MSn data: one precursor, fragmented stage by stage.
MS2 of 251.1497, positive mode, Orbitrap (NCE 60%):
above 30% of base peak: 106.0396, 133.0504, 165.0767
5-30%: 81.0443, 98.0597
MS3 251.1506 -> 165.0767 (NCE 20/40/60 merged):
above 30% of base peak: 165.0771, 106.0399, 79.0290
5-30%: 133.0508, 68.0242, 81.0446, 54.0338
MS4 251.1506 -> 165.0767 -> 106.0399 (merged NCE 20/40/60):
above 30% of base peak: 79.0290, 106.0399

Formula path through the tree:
C12H19N4O2+ -(C5H10O)-> C7H9N4O+ -(C2H5NO)-> C5H4N3+
ADDUCT	[M+H-H2O]+
FORMULA	C12H20N4O3
SMILES	COCc1ccnc(NC(=O)NC(CO)C(C)C)n1
